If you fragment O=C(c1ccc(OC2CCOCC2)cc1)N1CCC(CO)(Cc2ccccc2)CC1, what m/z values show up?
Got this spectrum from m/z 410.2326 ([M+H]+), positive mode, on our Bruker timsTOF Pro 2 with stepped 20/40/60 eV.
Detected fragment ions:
strong (>30%): 410.2346 121.0296
medium (5-30%): 205.0868 93.0343
weak (<5%): 206.1547 188.1444
